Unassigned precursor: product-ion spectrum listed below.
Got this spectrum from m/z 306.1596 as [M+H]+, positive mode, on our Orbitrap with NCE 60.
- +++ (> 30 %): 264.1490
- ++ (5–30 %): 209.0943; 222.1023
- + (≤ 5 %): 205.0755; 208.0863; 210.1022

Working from [M+H]+: M = 306.1596 - 1.0073 = 305.1523 Da.
Entry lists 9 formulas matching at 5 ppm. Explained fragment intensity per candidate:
C9H17F2N9O -0.3 ppm, 95%
C11H23N5O3S +0.5 ppm, 100%
C19H19N3O -1.6 ppm, 100%
C12H16FN9 +3.5 ppm, 100%
C19H19N3O and C12H16FN9 tie on the fragments. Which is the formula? C19H19N3O (-1.6 ppm, RDBE 12).
MS2 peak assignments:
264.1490 C17H18N3+, loss of ketene (C2H2O)
222.1023 C14H12N3+, loss of C5H8O
209.0943 C13H11N3+, loss of C6H9O
The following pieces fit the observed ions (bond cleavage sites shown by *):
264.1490 *Nc1nc2c(c(-c3ccccc3)c1C#N)CCCCC2
Candidate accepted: CC(=O)Nc1nc2c(c(-c3ccccc3)c1C#N)CCCCC2, C19H19N3O.
